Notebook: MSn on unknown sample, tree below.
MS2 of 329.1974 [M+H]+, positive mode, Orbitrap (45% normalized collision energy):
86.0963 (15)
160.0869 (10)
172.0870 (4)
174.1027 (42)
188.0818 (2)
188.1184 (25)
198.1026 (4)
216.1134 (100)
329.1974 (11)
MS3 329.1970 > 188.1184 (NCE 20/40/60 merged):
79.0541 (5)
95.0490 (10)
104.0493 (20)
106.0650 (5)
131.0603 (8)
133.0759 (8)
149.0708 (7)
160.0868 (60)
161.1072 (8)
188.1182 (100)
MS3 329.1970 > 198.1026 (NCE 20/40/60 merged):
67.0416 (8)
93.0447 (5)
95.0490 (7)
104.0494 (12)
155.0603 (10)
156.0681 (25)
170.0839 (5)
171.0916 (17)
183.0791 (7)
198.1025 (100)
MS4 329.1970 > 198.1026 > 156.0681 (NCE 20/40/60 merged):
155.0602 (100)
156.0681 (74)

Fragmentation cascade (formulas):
C18H25N4O2+ -(C7H11NO2)-> C11H14N3+
C18H25N4O2+ -(C6H13NO2)-> C12H12N3+ -(C2H4N)-> C10H8N2+
Question: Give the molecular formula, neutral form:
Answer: C18H24N4O2
Question: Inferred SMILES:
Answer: C1COC(C(=O)N2CCCCC2)CN1c1nc(C)cc(C)c1C#N
